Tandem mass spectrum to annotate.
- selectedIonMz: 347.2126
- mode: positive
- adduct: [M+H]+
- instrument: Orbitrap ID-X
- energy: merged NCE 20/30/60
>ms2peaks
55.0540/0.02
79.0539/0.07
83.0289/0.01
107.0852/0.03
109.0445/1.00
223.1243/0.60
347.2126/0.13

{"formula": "C20H27FN2O2", "smiles": "C(CC1CCCC1)C(=O)NCC1CC(=O)N(Cc2ccc(F)cc2)C1"}
